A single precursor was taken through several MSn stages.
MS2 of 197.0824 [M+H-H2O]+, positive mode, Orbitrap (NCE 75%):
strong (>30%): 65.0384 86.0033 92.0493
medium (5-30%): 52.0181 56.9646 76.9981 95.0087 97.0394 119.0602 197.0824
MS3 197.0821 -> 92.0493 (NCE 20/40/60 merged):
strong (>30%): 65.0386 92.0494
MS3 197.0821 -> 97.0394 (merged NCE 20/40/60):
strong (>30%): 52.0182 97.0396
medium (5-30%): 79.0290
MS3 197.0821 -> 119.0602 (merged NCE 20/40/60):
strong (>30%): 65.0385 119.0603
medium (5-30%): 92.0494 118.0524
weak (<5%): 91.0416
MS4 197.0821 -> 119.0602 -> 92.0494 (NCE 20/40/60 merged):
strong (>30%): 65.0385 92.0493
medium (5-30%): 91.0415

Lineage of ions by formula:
C11H9N4+ -(C5H3N3)-> C6H6N+
C11H9N4+ -(C4H2N2)-> C7H7N2+ -(CHN)-> C6H6N+
1. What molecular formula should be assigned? C11H10N4O
2. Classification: Anilides
3. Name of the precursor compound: BG45
4. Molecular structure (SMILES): Nc1ccccc1NC(=O)c1cnccn1
